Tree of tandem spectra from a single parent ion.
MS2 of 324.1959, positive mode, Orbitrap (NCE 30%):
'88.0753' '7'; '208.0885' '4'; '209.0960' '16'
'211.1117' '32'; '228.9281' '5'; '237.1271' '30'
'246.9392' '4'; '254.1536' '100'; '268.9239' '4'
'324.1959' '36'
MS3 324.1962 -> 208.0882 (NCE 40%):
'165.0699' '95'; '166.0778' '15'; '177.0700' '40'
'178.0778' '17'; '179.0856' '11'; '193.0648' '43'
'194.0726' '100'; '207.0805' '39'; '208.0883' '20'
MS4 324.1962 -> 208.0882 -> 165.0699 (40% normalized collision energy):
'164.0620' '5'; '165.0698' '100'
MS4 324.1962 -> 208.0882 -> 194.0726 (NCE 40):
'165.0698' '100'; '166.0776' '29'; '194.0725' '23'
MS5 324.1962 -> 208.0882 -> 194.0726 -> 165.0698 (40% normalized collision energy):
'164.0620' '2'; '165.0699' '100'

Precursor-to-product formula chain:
C21H26NO2+ -(C6H14NO)-> C15H12O+ -(C2H3O)-> C13H9+
C21H26NO2+ -(C6H14NO)-> C15H12O+ -(CH2)-> C14H10O+ -(CHO)-> C13H9+
1. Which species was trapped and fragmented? [M+H]+
2. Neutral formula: C21H25NO2
3. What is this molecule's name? 1-[5-(4-METHOXYPHENYL)-1-METHYL-1,2,3,4-TETRAHYDROISOQUINOLIN-2-YL]BUTAN-1-ONE
4. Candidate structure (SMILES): CCCC(=O)N1CCc2c(-c3ccc(OC)cc3)cccc2C1C
